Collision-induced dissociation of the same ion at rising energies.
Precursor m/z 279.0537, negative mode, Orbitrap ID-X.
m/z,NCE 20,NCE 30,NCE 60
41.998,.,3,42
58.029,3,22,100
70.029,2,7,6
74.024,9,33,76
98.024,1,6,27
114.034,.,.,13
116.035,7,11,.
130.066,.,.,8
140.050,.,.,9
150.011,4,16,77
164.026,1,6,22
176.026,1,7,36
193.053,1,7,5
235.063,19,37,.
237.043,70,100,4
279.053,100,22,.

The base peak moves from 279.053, C13H12ClN2O3-, at the lowest energy to 58.029, C2H4NO-, at the highest.
adduct: [M-H]-
formula: C13H13ClN2O3
smiles: CC(=O)NC(Cc1c[nH]c2c(Cl)cccc12)C(=O)O
